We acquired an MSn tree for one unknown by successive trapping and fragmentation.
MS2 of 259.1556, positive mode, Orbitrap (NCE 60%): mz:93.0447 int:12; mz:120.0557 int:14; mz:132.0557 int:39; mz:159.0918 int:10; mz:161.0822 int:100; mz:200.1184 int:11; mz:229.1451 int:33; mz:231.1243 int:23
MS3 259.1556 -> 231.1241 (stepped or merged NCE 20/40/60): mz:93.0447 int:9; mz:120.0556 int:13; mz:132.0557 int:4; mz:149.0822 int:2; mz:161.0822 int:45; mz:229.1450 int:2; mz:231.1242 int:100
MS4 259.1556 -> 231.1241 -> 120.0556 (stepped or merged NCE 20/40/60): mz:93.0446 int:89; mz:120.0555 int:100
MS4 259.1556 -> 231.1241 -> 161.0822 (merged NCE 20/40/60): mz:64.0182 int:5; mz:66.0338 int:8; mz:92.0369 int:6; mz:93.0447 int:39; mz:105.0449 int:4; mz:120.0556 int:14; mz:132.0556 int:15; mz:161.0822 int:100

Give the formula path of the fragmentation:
C14H19N4O+ -(C2H4)-> C12H15N4O+ -(C6H9NO)-> C6H6N3+
C14H19N4O+ -(C2H4)-> C12H15N4O+ -(C4H6O)-> C8H9N4+
1. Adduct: [M+H]+
2. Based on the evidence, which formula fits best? C14H18N4O
3. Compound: 7-{2-methyl-7H-pyrrolo[2,3-d]pyrimidin-4-yl}-1-oxa-7-azaspiro[3.5]nonane
4. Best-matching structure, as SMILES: c1c[nH]c2nc(C)nc(N3CCC4(CCO4)CC3)c12
